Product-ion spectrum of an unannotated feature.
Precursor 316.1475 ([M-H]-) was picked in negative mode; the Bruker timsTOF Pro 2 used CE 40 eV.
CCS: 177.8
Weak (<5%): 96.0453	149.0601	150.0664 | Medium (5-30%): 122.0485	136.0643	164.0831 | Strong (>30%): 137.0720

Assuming [M-H]-, what neutral mass results? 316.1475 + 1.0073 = 317.1548 Da.
Of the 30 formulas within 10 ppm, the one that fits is C17H20FN3O2 (+2.6 ppm, RDBE 9).
Taking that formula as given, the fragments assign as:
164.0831 C8H10N3O-, loss of C9H9FO
137.0720 C7H9N2O-, loss of C10H10FNO
136.0643 C7H8N2O-, loss of C10H11FNO
122.0485 C6H6N2O-, loss of C11H13FNO
96.0453 C5H6NO-, loss of C12H13FN2O
Rough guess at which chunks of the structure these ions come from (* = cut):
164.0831 *CN(*)Cc1nc(O)cc(CC)n1
137.0720 *Cc1nc(O)cc(CC)n1
136.0643 *Cc1nc(O)cc(CC)n1
122.0485 *c1nc(O)cc(CC)n1
The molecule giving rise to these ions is Oc1cc(CC)nc(CN2CC(O)CC2c2ccc(F)cc2)n1 (C17H20FN3O2).
